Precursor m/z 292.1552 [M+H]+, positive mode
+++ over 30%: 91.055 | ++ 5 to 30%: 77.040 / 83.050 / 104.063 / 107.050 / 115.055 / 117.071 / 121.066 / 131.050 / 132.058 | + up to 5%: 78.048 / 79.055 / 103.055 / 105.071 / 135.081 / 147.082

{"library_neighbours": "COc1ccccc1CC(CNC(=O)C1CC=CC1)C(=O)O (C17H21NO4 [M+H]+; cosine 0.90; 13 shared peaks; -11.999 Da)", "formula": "C16H21NO4", "precursor_ion": "C16H22NO4+", "diagnostic_ions": "91.055 = benzyl/tropylium; 77.040 = phenyl", "smiles": "C(=O)(NCC(Cc1ccccc1OC)C(=O)O)C1CC1C", "instrument": "Bruker timsTOF Pro 2", "collision_energy": "60 eV", "ccs": "164.9"}
